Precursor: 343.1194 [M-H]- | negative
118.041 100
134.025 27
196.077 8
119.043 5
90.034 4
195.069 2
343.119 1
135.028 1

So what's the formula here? C20H16N4O2. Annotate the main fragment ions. 196.077 C13H10NO-; 134.025 C7H4NO2-; 118.041 C6H4N3-; 90.034 C6H4N-. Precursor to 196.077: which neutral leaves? C7H5N3O. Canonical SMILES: c1cccc(O)c1NC(=O)c1ccc(Cn2nnc3ccccc32)cc1. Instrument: Bruker timsTOF Pro 2. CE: 40 eV. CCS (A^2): 199.4.
